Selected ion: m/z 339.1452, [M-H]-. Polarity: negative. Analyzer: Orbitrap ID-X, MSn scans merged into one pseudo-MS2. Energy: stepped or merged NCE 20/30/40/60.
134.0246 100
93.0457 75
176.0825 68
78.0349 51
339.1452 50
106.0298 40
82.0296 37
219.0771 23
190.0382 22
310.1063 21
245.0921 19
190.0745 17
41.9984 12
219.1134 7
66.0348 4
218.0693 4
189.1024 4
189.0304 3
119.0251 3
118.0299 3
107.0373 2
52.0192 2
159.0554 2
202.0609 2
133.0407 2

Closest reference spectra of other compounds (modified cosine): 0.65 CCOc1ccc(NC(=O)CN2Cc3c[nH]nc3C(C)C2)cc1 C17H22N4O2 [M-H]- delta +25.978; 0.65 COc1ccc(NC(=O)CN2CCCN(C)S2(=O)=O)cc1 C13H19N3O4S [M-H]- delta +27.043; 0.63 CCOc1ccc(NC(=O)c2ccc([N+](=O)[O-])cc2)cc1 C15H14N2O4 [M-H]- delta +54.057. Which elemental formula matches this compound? C18H20N4O3. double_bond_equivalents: 11. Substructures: lactam, urea, benzene ring, pyridine, piperazine. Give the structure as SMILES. CCOc1ccc(NC(=O)N2CCN(c3cccnc3)C(=O)C2)cc1.
